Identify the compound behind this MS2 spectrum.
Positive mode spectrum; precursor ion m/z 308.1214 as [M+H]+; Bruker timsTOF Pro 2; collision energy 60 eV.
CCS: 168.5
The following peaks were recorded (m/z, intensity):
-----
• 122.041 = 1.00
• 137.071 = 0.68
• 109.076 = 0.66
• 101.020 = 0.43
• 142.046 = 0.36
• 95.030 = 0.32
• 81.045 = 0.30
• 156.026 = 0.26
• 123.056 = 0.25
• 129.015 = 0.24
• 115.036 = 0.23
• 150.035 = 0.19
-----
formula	C15H15F2N3O2
smiles	O=C(c1cc(CC)nn1C)N1CCOc2c1ccc(F)c2F
